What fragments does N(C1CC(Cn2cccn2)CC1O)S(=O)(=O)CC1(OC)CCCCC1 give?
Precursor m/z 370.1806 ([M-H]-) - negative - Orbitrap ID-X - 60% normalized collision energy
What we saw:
**low, 0-5%** 61.970 [NOS-] 88.994 [C2H3NOS-] 143.061 [C9H7N2-] 174.059 [C7H12NO2S-]
**mid, 5-30%** 67.030 [C3H3N2-] 78.973 [HNO2S-] 135.056 [C7H7N2O-]
**high, 30-100%** 63.962 [O2S-]
